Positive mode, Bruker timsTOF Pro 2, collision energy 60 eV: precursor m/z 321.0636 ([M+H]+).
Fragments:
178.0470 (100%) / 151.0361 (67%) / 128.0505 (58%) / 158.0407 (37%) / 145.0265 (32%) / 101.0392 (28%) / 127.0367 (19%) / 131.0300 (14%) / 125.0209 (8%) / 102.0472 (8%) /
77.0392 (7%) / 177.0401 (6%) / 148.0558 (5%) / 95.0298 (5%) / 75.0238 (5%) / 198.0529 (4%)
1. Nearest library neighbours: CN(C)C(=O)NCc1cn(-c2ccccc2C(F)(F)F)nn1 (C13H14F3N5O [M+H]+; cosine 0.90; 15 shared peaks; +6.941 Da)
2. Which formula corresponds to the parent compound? C11H11F3N4O2S
3. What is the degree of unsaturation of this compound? 7
4. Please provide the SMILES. CS(=O)(=O)NCc1cn(-c2ccccc2C(F)(F)F)nn1
5. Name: N-({1-[2-(trifluoromethyl)phenyl]-1H-1,2,3-triazol-4-yl}methyl)methanesulfonamide
